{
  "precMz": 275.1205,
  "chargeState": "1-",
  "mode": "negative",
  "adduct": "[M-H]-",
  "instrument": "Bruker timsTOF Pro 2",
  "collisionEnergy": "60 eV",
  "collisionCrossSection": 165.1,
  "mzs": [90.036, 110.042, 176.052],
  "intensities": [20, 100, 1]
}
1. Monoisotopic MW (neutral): 276.1274
2. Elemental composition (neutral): C15H17FN2O2
3. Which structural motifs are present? amide, benzene ring, aryl fluoride
4. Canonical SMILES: CC1CC1C(=O)Nc1ccc(F)cc1C(=O)NC1CC1
